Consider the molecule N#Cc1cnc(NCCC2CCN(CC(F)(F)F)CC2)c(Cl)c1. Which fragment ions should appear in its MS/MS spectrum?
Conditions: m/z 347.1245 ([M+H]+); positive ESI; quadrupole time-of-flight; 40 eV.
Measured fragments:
- 83.086,2.1
- 92.032,13.9
- 95.086,2.7
- 110.021,12.0
- 111.105,2.9
- 112.037,56.3
- 126.053,23.8
- 138.053,37.8
- 152.069,2.3
- 154.017,5.4
- 164.069,2.7
- 166.017,82.8
- 166.084,18.9
- 180.033,3.3
- 194.116,100.0
CCS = 182.5
